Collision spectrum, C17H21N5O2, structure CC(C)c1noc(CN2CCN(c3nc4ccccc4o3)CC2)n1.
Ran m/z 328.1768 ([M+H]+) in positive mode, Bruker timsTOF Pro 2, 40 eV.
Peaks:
m/z 80.051|23 <C5H6N+>,82.066|57 <C5H8N+>,134.061|4,135.056|42 <C7H7N2O+>,147.056|5 <C8H7N2O+>,159.056|3 <C9H7N2O+>,161.072|100 <C9H9N2O+>,173.072|21 <C10H9N2O+>,175.075|4,185.071|2 <C11H9N2O+>,187.088|15 <C11H11N2O+>,188.085|6,201.091|3,216.114|52 <C12H14N3O+>
